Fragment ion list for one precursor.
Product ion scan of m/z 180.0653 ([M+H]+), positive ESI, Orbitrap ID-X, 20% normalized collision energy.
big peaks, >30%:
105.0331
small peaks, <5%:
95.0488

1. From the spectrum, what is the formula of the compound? C9H9NO3
2. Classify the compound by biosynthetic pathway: Amino acids and Peptides > Small peptides
3. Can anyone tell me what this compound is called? Hippuric acid
4. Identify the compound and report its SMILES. N(CC(=O)O)C(=O)c1ccccc1
